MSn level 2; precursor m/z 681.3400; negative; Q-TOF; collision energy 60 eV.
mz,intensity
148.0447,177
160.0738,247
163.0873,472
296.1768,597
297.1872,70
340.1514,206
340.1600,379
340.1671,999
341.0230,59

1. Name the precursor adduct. [2M-H]-
2. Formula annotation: C19H23N3O3
3. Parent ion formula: C38H45N6O6-
4. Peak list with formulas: 340.1671 C19H22N3O3-; 296.1768 C18H22N3O-; 163.0873 C9H11N2O-
5. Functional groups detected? carboxylic acid, amide, benzene ring, pyrazole
6. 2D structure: Cc1nn(C)c(C)c1C(C)C(=O)N1CCc2cccc(C(=O)O)c2C1
